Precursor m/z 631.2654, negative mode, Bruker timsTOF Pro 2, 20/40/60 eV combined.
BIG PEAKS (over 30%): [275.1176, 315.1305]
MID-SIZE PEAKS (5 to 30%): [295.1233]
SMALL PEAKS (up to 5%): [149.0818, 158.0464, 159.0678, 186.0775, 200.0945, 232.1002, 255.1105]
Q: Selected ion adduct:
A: [2M-H]-
Q: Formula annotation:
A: C11H15F3N8
Q: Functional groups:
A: tertiary amine; piperidine; trifluoromethyl
Q: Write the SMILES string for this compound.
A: FC(F)(F)Cn1nnnc1CN1CCCCC1c1nc[nH]n1
